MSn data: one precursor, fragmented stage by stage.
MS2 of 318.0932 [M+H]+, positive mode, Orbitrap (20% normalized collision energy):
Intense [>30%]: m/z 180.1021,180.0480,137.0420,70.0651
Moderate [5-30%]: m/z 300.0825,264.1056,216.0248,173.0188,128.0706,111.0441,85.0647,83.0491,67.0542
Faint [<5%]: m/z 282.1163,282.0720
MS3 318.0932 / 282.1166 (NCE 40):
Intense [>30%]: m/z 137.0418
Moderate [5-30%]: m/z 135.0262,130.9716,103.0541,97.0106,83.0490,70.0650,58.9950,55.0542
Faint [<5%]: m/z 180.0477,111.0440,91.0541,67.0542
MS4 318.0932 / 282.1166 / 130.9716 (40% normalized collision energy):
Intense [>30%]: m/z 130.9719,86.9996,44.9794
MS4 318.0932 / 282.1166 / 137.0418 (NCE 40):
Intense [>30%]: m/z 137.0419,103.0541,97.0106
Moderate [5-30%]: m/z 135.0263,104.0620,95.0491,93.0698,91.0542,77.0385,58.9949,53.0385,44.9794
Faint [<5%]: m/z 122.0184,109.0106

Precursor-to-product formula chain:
C14H21ClNO3S+, minus ClH gives C14H20NO3S+, minus C6H11NO3 gives C8H9S+
Q: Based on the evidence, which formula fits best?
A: C14H20ClNO3S
Q: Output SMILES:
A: O=C(NCCCCc1ccc(Cl)s1)C(O)C1(O)CCC1
